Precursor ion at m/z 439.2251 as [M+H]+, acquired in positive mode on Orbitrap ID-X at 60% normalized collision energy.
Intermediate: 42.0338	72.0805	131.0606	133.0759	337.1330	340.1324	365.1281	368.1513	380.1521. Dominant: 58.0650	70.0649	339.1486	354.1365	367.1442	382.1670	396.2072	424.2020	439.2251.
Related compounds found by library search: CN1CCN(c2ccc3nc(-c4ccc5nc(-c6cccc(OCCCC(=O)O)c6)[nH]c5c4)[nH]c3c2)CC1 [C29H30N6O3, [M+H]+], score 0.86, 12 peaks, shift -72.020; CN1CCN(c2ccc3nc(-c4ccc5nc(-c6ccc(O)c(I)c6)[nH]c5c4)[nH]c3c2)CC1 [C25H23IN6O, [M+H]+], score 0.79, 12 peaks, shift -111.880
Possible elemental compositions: C17H34F4N2O4S (+0.6 ppm), C13H33F3N8OS2 (+1.7 ppm), C26H26N6O (+2.3 ppm), C30H30O3 (-3.8 ppm), C13H34ClF2N8O2P (-4.7 ppm); 66 CHNOPSFCl formulas within 5 ppm
Elemental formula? C26H26N6O
What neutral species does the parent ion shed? CH3 (a methyl radical) to 424.2020
Number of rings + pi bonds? 17
Proposed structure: COc1ccc(-c2nc3ccc(-c4nc5ccc(N6CCN(C)CC6)cc5[nH]4)cc3[nH]2)cc1
